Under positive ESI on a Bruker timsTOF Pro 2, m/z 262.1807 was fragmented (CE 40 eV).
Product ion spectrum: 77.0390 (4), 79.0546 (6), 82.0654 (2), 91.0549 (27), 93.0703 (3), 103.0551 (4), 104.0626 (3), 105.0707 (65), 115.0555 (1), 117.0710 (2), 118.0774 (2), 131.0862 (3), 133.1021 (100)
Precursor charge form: [M+H]+
So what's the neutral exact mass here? 261.1729
Determine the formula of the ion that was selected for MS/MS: C16H24NO2+
Top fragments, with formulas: 133.1021 C10H13+; 105.0707 C8H9+; 91.0549 C7H7+; 79.0546 C6H7+; 77.0390 C6H5+
The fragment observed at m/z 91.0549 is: C7H7+
The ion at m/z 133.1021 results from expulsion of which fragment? C6H11NO2
Diagnostic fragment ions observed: 91.0549 = benzyl/tropylium; 77.0390 = phenyl
Candidate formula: C16H23NO2
Determine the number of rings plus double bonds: 6
Which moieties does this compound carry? carboxylic acid, tertiary amine, benzene ring, piperidine
What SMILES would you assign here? CCCc1cccc(CN2CCC(C(=O)O)CC2)c1
